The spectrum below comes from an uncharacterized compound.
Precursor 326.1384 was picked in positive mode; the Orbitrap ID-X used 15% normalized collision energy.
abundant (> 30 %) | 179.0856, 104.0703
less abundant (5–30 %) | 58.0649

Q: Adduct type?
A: [M+H]+
Q: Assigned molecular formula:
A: C19H19NO4
Q: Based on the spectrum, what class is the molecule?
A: Benzenoids / Fluorenes
Q: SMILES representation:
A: O=C(OCC1c2ccccc2-c2ccccc21)N(C)C(C)C(=O)O
Q: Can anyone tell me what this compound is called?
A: Fmoc-N-Me-Ala-OH
